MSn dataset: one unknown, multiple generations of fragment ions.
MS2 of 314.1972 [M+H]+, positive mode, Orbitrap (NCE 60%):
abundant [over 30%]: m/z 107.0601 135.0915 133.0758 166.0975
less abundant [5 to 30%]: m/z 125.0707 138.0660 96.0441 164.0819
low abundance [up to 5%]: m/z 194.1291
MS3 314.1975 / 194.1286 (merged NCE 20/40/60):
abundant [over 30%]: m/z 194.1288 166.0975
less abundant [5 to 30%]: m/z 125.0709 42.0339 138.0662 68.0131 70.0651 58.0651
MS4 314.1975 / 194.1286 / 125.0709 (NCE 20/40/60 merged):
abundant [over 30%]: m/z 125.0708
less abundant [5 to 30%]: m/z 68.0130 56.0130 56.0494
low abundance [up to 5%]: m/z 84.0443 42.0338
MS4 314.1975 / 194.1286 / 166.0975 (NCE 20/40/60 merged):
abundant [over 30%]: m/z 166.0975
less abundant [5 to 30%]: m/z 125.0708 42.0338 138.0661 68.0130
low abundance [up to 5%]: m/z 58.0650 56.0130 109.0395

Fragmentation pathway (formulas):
C17H24N5O+, minus C7H8N2 gives C10H16N3O+, minus C4H7N gives C6H9N2O+
C17H24N5O+, minus C7H8N2 gives C10H16N3O+, minus C2H4 gives C8H12N3O+
formula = C17H23N5O
smiles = C1CCN(c2cc(OCC)nc(C)n2)CCN1c1ccccn1
